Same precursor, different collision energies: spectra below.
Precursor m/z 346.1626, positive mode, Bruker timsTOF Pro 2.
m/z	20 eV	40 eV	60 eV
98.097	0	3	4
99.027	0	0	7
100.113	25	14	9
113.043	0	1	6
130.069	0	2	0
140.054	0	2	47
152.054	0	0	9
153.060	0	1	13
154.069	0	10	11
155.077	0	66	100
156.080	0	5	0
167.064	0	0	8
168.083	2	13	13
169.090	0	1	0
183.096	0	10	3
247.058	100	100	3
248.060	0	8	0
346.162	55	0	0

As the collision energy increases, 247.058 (C9H15N2O2S2+) gives way to 155.077 (C8H13NS+) as the dominant ion.
{"adduct": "[M+H]+", "formula": "C15H27N3O2S2", "smiles": "CC1CCCN(S(=O)(=O)NCCc2nc(C(C)(C)C)cs2)C1"}
